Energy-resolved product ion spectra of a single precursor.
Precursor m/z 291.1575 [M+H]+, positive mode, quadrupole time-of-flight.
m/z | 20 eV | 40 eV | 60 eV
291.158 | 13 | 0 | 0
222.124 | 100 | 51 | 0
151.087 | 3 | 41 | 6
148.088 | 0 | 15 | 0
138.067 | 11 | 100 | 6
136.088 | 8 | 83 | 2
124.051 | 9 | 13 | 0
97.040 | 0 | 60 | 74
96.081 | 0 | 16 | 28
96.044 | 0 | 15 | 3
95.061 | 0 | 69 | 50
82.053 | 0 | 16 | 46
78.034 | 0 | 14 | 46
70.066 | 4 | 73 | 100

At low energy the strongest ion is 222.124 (C11H16N3O2+), but at high energy 70.066 (C4H8N+) outgrows it.
Q: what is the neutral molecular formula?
C13H18N6O2
Please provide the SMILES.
CCc1nc(C2CCCN2C(=O)CCn2ccnn2)no1
Compound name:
1-[2-(5-ethyl-1,2,4-oxadiazol-3-yl)pyrrolidin-1-yl]-3-(1H-1,2,3-triazol-1-yl)propan-1-one
